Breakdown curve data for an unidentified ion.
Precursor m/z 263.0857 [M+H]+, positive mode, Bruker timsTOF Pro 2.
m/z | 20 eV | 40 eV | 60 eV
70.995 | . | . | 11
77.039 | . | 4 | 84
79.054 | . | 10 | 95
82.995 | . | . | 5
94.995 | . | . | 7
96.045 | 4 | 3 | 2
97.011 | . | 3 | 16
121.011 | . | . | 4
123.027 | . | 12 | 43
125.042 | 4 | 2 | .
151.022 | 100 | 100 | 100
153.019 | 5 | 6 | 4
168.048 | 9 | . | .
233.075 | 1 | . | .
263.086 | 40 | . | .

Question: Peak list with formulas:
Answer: 123.027 C7H7S+, 97.011 C5H5S+
Question: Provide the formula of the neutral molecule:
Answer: C13H14N2O2S
Question: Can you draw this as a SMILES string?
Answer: c1c(-c2nc(C3CCOC3)no2)sc2c1CCC2
